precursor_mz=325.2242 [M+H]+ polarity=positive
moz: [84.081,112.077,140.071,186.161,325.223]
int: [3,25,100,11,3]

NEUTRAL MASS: 324.2161
FORMULA: C16H28N4O3
DIAGNOSTIC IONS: 84.081 = tetrahydropyridinium (piperidine type)
SMILES: CN(C)C(=O)N1CCN(C(=O)CN2CCCCC2=O)C(C)(C)C1
INSTRUMENT: Bruker timsTOF Pro 2
COLLISION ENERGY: 20 eV
CCS: 170.0
